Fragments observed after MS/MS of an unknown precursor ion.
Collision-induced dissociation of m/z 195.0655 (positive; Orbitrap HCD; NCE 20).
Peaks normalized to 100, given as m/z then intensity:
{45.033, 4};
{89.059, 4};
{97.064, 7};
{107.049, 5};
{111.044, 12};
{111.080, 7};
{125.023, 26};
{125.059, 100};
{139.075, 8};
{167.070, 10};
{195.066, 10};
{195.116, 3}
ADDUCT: [M+H-H2O]+
FORMULA: C10H12O5
SMILES: COc1cc(C(C)CC(=O)O)oc(=O)c1
